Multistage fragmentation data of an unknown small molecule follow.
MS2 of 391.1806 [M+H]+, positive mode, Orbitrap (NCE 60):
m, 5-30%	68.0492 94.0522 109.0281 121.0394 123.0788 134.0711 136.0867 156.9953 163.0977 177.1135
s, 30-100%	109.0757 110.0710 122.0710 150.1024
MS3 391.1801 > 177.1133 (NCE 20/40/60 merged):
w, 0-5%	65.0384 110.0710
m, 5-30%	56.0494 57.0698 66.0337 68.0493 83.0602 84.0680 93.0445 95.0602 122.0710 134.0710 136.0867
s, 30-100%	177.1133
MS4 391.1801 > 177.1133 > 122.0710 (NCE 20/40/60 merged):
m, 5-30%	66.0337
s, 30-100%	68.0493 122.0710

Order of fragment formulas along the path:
C19H27N4O3S+ -(C10H14O3S)-> C9H13N4+ -(C3H5N)-> C6H8N3+
Formula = C19H26N4O3S
Smiles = CCCCOc1ccc(S(=O)(=O)N2CCN(c3ncncc3C)CC2)cc1
